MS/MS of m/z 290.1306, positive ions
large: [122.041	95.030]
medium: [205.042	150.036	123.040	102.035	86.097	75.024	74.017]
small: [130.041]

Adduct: [M+H]+
Formula: C15H16FN3O2
Fragments: 205.042 C10H6FN2O2+, 95.030 C6H4F+, 86.097 C5H12N+
Smiles: C(=O)(c1nn(-c2ccccc2F)cc1O)N1CCCCC1
Instrument: Bruker timsTOF Pro 2
Collision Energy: 60 eV
Ccs: 165.1
